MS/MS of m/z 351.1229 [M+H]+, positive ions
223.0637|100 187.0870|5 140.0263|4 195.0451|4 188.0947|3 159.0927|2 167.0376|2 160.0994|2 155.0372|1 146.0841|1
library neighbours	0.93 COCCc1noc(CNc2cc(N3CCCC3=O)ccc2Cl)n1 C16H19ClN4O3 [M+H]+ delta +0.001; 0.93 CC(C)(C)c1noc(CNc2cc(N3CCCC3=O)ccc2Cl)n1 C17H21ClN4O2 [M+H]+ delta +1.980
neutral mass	350.1146
formula	C16H19ClN4O3
name	1-[4-chloro-3-({[3-(1-methoxyethyl)-1,2,4-oxadiazol-5-yl]methyl}amino)phenyl]pyrrolidin-2-one
smiles	c1(Cl)ccc(N2CCCC2=O)cc1NCc1nc(C(C)OC)no1
instrument	Bruker timsTOF Pro 2
collision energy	40 eV
ccs	172.4
